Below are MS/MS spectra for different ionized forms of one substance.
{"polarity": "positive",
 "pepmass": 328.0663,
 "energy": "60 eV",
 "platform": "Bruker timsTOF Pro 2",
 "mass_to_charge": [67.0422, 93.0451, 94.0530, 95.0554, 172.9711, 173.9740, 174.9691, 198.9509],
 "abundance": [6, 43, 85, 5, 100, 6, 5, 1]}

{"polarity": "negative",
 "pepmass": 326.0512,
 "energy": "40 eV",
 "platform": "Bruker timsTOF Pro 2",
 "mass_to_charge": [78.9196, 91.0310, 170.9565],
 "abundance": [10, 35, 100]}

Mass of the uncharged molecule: 327.0590 from 328.0663 as [M+H]+; 327.0585 from 326.0512 as [M-H]-.
Formula: C13H18BrN3O2
Fragments: from the [M+H]+ precursor, 172.9711 C5H6BrN2+, 94.0530 C5H6N2+, 93.0451 C5H5N2+, 67.0422 C4H5N+
Smiles: CC1(C)CC(NC(=O)Nc2ccncc2Br)CCO1
